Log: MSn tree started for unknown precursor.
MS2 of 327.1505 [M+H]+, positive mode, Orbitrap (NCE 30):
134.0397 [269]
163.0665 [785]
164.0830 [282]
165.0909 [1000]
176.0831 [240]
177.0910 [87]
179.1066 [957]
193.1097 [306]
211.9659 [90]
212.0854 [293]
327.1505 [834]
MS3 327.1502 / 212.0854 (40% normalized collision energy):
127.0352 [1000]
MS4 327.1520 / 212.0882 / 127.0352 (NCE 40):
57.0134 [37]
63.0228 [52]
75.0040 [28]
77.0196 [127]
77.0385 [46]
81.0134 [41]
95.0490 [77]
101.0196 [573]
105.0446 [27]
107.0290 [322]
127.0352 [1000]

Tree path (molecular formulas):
C16H21F2N2O3+, minus C5H9NO2 gives C11H12F2NO+, minus C4H7NO gives C7H5F2+
Assigned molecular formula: C16H20F2N2O3
Which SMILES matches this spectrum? O=C(C1CN(Cc2ccc(F)c(F)c2)CCO1)N1CCOCC1
